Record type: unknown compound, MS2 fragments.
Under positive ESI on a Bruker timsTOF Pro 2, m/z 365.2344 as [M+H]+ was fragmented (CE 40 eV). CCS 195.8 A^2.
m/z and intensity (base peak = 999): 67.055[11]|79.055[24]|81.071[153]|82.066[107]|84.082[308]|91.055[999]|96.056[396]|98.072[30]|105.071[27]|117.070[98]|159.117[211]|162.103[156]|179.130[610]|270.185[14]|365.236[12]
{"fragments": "179.130 C9H15N4+; 159.117 C12H15+; 96.056 C4H6N3+; 91.055 C7H7+; 84.082 C5H10N+", "diagnostic_ions": "91.055 = benzyl/tropylium; 84.082 = tetrahydropyridinium (piperidine type)", "formula": "C22H28N4O", "groups": "amide; aniline nitrogen; benzene ring; piperidine", "smiles": "O=C(C1CCC(c2ccccc2)CC1)N1CCC(Nc2cccnn2)CC1"}
